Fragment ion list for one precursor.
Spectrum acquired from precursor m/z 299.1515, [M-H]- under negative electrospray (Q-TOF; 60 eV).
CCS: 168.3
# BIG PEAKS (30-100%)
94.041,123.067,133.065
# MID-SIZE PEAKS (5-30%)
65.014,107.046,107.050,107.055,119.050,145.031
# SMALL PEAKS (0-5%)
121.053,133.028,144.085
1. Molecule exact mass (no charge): 300.1586
2. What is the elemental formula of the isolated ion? C16H19N4O2-
3. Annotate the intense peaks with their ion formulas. 123.067 C5H7N4-, 107.050 C7H7O-, 107.046 C5H5N3-
4. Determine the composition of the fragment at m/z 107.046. C5H5N3-
5. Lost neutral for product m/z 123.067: C11H12O2
6. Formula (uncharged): C16H20N4O2
7. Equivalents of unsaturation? 9
8. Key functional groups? amide, methoxy, aniline nitrogen, benzene ring, pyrimidine
9. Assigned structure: COc1ccc(CC(C)C(=O)NCc2nccc(N)n2)cc1
